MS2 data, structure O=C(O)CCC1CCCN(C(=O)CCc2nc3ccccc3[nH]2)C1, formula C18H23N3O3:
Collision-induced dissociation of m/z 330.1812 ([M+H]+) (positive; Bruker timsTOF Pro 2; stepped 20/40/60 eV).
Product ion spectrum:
S, 30-100%: m/z 131.061 [C8H7N2+], 158.118 [C8H16NO2+], 173.071 [C10H9N2O+], 330.182 [C18H24N3O3+]
M, 5-30%: m/z 96.081 [C6H10N+], 145.076 [C9H9N2+], 184.088 [C11H10N3+]
W, 0-5%: m/z 92.050 [C6H6N+], 104.050 [C7H6N+], 140.107 [C8H14NO+], 153.102
CCS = 178.9
